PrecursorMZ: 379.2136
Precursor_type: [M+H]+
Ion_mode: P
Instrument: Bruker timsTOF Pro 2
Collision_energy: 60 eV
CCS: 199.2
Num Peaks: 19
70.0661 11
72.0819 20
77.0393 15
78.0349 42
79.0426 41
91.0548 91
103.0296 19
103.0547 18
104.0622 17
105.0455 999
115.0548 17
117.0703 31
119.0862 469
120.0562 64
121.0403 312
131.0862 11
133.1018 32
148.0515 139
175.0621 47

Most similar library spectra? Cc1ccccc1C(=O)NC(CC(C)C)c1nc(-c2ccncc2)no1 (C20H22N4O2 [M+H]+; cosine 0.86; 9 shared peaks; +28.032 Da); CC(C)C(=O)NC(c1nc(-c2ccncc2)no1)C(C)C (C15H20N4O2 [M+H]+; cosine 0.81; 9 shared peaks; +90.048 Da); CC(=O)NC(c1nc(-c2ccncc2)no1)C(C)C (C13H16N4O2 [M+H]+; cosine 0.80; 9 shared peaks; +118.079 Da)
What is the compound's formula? C22H26N4O2
Structure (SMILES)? Cc1ccc(CCC(=O)NC(c2nc(-c3ccncc3)no2)C(C)C)c(C)c1
